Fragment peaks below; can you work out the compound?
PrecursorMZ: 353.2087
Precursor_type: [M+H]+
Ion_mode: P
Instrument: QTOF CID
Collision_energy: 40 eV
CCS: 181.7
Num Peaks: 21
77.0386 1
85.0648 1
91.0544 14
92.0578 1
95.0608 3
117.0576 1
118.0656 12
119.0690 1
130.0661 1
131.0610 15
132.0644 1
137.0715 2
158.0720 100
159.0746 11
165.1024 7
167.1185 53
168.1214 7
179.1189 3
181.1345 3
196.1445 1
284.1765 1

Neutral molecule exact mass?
352.2012
What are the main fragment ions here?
167.1185 C9H15N2O+, 158.0720 C9H8N3+, 131.0610 C8H7N2+, 118.0656 C8H8N+, 91.0544 C7H7+
Any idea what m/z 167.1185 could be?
C9H15N2O+
Anyone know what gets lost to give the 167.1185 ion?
C10H10N4
Candidate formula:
C19H24N6O
In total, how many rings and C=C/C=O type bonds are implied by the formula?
11
Substructure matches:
secondary amine, benzene ring, pyrazole
Top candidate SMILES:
Cn1nccc1C1OCCCC1CNC(c1ccccc1)c1nnc[nH]1
